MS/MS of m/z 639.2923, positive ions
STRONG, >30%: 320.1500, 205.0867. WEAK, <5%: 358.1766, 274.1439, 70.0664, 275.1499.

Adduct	[2M+H]+
Neutral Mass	319.1420
Formula	C17H21NO5
Smiles	O=C(O)C1CCCN1C(=O)c1cccc(OCC2CCCO2)c1
Name	1-{3-[(oxolan-2-yl)methoxy]benzoyl}pyrrolidine-2-carboxylic acid
Instrument	Bruker timsTOF Pro 2
Collision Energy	40 eV
Ccs	245.3
